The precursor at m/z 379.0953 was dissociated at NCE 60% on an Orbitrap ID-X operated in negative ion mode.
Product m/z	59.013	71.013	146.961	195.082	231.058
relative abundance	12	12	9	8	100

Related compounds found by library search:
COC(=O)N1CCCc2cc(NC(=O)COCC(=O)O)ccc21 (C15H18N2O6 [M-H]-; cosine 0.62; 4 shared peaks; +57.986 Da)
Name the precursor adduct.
[M-H]-
What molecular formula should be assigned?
C19H21ClO6
Precursor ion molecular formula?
C19H20ClO6-
Give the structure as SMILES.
OCC1OC(c2ccc(Cl)c(Cc3ccc(O)cc3)c2)C(O)C(O)C1O
